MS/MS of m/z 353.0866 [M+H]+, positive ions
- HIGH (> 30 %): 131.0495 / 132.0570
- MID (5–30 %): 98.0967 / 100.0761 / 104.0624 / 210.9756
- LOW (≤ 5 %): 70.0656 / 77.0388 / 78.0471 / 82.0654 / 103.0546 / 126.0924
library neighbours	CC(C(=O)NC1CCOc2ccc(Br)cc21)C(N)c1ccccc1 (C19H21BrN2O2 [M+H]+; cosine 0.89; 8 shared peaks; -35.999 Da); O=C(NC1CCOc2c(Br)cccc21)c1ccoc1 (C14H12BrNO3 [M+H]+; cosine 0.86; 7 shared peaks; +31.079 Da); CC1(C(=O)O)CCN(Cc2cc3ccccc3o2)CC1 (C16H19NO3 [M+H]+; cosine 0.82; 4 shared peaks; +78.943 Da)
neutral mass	352.0786
formula	C16H21BrN2O2
smiles	C1CC(NC(=O)C2CCCNC2C)c2cc(Br)ccc2O1
instrument	Bruker timsTOF Pro 2
collision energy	60 eV
ccs	178.3
